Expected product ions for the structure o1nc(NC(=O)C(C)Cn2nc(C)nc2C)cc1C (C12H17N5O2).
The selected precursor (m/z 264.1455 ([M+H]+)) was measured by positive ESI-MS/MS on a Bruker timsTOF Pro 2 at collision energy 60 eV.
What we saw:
**moderate, 5 to 30%** 68.013, 69.008, 69.045, 99.055, 111.055, 125.035
**intense, over 30%** 69.992, 98.072
